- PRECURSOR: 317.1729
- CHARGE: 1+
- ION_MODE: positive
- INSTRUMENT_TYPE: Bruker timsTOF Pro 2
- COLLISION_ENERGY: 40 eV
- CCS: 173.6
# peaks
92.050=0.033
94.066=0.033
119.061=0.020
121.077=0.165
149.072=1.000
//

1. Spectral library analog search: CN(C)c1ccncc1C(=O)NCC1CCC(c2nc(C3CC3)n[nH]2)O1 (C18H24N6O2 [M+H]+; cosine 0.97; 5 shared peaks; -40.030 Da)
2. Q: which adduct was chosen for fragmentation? [M+H]+
3. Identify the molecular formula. C15H20N6O2
4. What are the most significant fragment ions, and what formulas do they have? 149.072 C8H9N2O+, 121.077 C7H9N2+, 92.050 C6H6N+
5. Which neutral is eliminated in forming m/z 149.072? C7H12N4O
6. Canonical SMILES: CN(C)c1ccncc1C(=O)NCC1CCC(c2ncn[nH]2)O1
